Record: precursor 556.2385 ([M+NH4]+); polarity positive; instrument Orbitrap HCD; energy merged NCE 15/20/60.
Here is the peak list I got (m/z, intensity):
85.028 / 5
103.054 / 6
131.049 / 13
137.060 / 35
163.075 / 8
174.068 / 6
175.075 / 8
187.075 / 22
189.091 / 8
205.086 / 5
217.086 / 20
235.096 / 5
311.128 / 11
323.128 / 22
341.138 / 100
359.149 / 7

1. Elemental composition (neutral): C26H34O12
2. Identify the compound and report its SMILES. COc1cc(CC2(O)COC(c3ccc(OC4OC(CO)C(O)C(O)C4O)c(OC)c3)C2CO)ccc1O
3. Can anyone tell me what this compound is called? Olivil 4'-O-beta-D-glucopyranoside
4. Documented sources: Eucommia ulmoides, Cerbera manghas
